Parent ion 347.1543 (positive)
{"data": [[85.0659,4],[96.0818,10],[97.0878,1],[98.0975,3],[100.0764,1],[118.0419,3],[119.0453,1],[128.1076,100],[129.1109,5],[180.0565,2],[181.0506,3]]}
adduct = [M+H]+
neutral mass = 346.1463
candidate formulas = C18H28Cl2O2 (+1.1 ppm), C17H22N4O2S (+2.0 ppm), C9H18F4N8O2 (-5.4 ppm), C14H24Cl2N6 (+8.9 ppm); 69 CHNOPSFCl formulas within 10 ppm
formula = C17H22N4O2S
fragments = 128.1076 C7H14NO+, 96.0818 C6H10N+, 85.0659 C5H9O+
smiles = COC1CCCN(Cc2nnc(C(=O)Nc3ccc(C)cc3)s2)C1
instrument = Bruker timsTOF Pro 2
collision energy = 40 eV
ccs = 193.3
